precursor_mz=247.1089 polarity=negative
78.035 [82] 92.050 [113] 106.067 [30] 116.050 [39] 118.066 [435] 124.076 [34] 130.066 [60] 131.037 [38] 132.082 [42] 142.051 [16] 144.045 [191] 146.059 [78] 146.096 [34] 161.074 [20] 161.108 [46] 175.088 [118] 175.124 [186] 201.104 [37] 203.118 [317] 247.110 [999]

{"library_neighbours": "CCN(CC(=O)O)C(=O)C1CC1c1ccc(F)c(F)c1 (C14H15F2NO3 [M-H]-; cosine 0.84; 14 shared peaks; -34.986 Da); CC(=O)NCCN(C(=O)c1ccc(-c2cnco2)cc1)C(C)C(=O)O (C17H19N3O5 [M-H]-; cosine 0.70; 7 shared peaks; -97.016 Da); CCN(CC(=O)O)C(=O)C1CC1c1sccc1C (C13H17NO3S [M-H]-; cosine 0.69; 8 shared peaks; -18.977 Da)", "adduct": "[M-H]-", "neutral_mass": "248.1161", "formula": "C13H16N2O3", "fragments": "203.118 C12H15N2O-; 144.045 C9H6NO-; 118.066 C8H8N-", "groups": "carboxylic acid; amide; pyridine", "smiles": "CC(C(=O)O)N(C)C(=O)C1CC1c1cccnc1", "instrument": "Bruker timsTOF Pro 2", "collision_energy": "20 eV", "ccs": "159.1"}
